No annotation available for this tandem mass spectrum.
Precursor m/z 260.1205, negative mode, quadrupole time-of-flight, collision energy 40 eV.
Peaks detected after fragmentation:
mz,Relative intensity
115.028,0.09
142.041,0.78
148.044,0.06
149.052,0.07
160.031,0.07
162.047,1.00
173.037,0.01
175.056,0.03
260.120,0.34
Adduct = [M-H]-
Formula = C14H16FN3O
Smiles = Fc1cccc2c(NCC3CCOCC3)ncnc12
